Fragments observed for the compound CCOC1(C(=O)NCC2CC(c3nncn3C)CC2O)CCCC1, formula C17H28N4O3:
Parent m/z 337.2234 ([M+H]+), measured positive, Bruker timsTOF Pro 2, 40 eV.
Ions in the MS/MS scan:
Intense (above 30% of base peak): 162.103 [C9H12N3+],179.130 [C9H15N4+] | Moderate (5-30%): 197.140 [C9H17N4O+],95.050 [C6H7O+],205.109 [C10H13N4O+],85.065 [C5H9O+],180.114 [C9H14N3O+],223.120 [C10H15N4O2+],84.056 [C3H6N3+],207.125 [C10H15N4O+],113.097 [C7H13O+],147.080
Ion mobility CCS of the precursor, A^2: 183.3
